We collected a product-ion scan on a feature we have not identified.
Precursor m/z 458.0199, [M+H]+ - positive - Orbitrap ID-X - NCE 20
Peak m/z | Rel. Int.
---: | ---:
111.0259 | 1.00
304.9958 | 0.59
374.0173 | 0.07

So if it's [M+H]+, the molecule itself is 458.0199 - 1.0073 = 457.0126 Da.
Allowing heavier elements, C17H20BrN3O3S2 fits at -0.7 ppm (RDBE 9).
Assigned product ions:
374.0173 C13H17BrN3O3S+, loss of C4H4S
304.9958 C10H14BrN2O2S+, loss of C7H7NOS
111.0259 C6H7S+, loss of C11H14BrN3O3S
Observed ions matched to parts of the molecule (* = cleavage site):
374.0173 *C(C)NC(=O)N1CCN(S(=O)(=O)c2cccc(Br)c2)CC1
304.9958 *N1CCN(S(=O)(=O)c2cccc(Br)c2)CC1
111.0259 *C(C)c1cccs1
Final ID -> CC(NC(=O)N1CCN(S(=O)(=O)c2cccc(Br)c2)CC1)c1cccs1 | C17H20BrN3O3S2
